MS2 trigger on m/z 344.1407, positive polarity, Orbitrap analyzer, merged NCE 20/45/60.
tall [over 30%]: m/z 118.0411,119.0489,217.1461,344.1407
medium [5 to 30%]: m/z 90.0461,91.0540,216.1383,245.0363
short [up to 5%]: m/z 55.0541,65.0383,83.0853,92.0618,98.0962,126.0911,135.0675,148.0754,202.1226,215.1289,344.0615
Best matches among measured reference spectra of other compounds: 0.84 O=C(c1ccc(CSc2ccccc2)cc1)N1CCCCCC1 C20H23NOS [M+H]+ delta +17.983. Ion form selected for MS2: [M+H]+. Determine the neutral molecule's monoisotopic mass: 343.1339. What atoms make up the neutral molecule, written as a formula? C20H22ClNO2. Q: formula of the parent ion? C20H23ClNO2+. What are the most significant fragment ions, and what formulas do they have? 245.0363 C14H10ClO2+; 217.1461 C14H19NO+; 119.0489 C8H7O+; 91.0540 C7H7+; 90.0461 C7H6+. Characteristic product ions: 91.0540 = benzyl/tropylium. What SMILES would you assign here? c1(OCc2cccc(C(=O)N3CCCCC3C)c2)ccccc1Cl. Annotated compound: 2-chlorophenyl 3-[(2-methyl-1-piperidinyl)carbonyl]benzyl ether.
